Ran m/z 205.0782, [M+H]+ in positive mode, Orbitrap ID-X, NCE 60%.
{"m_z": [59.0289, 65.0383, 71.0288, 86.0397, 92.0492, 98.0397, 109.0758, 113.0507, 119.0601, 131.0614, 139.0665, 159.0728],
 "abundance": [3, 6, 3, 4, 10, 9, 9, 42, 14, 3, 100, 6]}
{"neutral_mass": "204.0710", "precursor_ion": "C8H11F2N2O2+", "formula": "C8H10F2N2O2", "groups": "carboxylic acid, pyrazole", "smiles": "Cc1cc(C(F)F)nn1C(C)C(=O)O"}
